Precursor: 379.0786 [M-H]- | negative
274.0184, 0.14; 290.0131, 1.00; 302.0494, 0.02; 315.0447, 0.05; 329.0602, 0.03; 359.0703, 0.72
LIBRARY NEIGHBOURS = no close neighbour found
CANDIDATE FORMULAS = C18H13FN6OS (+0.8 ppm), C12H20F4N2O3S2 (+1.9 ppm), C15H20ClF2N2O3P (-2.5 ppm), C16H23F2O2PS2 (+3.6 ppm); 85 CHNOPSFCl formulas within 5 ppm
FORMULA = C18H13FN6OS
CLASS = Organoheterocyclic compounds > Thiophenes > Aminothiophenes
SMILES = N#Cc1ccc(-c2c(-c3ncn[nH]3)sc(N3CCOCC3)c2C#N)c(F)c1
INSTRUMENT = Orbitrap ID-X
COLLISION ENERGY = NCE 15
